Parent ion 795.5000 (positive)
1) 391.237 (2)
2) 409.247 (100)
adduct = [2M+Na]+
neutral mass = 386.2569
formula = C23H34N2O3
instrument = Bruker timsTOF Pro 2
collision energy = 60 eV
ccs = 281.9
